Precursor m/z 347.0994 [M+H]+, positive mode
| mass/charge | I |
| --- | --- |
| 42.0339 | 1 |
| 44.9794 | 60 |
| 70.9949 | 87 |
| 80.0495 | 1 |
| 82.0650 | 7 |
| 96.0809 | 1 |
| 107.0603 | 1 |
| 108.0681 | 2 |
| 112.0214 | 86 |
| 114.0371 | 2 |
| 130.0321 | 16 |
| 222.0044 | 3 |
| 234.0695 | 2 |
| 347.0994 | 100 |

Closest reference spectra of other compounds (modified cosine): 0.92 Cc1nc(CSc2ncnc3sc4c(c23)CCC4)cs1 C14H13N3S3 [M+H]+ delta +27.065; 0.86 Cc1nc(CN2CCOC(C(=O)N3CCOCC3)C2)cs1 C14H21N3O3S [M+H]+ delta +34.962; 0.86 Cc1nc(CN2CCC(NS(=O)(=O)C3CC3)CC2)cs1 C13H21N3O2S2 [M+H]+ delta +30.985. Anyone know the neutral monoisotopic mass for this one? 346.0922. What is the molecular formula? C16H18N4OS2. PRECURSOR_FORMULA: C16H19N4OS2+. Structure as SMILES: c1sccc1-c1nnc(C2CCN(Cc3csc(C)n3)CC2)o1. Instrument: Orbitrap ID-X, MSn scans merged into one pseudo-MS2. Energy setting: stepped or merged NCE 20/40/45/60.
